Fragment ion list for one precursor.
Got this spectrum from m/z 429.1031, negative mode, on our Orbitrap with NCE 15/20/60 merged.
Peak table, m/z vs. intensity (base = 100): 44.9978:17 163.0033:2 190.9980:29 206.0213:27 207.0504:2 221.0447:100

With [M+HCOO]- as the ion type, we get M = 429.1031 - 44.9982 = 384.1049.
At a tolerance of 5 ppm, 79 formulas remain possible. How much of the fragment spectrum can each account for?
C16H15F3N4O4 +0.9 ppm, 100%
C11H13FN10O5 -1.4 ppm, 100%
C14H12N10O4 +1.6 ppm, 100%
C18H21FO6S +1.6 ppm, 100%
C17H20O10 -2.0 ppm, 100%
Fragment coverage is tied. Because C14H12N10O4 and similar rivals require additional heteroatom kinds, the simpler C17H20O10 is chosen (-2.0 ppm; RDBE 8).
Key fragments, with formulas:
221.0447 C11H9O5-, loss of C7H12O7
206.0213 C10H6O5-, loss of C8H15O7
44.9978 CHO2-, loss of C17H20O10
Conclusion: Calycanthoside, C17H20O10, c1cc(=O)oc2c(OC)c(OC3OC(CO)C(O)C(O)C3O)c(OC)cc12.
Biosynthetic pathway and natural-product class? Shikimates and Phenylpropanoids; Coumarins; Simple coumarins
Biological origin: Eleutherococcus senticosus, Salsola laricifolia, Artemisia minor
